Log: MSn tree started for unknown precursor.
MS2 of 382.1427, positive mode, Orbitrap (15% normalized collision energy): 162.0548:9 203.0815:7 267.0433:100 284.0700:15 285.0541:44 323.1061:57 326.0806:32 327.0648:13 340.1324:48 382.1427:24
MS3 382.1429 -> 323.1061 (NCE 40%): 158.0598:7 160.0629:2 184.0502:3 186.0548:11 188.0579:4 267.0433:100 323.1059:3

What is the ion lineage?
C17H24N3O5S+ -(C2H5NO)-> C15H19N2O4S+
adduct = [M+H]+
formula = C17H23N3O5S
smiles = COc1ccc(-c2c(C)noc2NC(C)=O)cc1S(=O)(=O)NC(C)(C)C
name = N-{4-[3-(TERT-BUTYLSULFAMOYL)-4-METHOXYPHENYL]-3-METHYL-1,2-OXAZOL-5-YL}ACETAMIDE
